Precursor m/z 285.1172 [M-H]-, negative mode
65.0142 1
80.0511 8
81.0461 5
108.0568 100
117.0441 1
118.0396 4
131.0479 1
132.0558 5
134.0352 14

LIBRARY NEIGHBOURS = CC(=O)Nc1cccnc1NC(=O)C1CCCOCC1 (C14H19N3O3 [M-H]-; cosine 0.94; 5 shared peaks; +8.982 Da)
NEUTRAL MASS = 286.1241
FORMULA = C12H16F2N4O2
FRAGMENTS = 134.0352 C6H4N3O-, 108.0568 C5H6N3-, 80.0511 C5H6N-
SMILES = O=C(Nc1ccnnc1C)N1CCOCC1CC(F)F
INSTRUMENT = Bruker timsTOF Pro 2
COLLISION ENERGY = 60 eV
CCS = 162.4
